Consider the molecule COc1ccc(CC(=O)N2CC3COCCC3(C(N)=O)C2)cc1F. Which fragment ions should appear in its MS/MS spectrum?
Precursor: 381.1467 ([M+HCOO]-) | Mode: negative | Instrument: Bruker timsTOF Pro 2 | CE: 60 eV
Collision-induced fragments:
{"mzs": [98.061, 108.046, 122.018, 124.033, 126.055, 150.012, 169.099, 232.089],
 "intensities": [27, 12, 5, 23, 38, 70, 100, 2],
 "ann": ["C5H8NO-", "C6H6NO-", "C7H3FO-", "C7H5FO-", "C6H8NO2-", "C8H3FO2-", "C8H13N2O2-", ""]}
